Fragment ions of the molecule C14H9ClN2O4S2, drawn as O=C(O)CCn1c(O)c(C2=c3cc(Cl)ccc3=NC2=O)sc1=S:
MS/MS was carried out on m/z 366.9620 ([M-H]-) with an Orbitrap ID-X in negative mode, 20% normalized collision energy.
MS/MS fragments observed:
57.9755: 4 / 207.9626: 15 / 209.9781: 4 / 235.9571: 100 / 294.9397: 37 "C11H4ClN2O2S2-" / 366.9605: 9 "C14H8ClN2O4S2-"
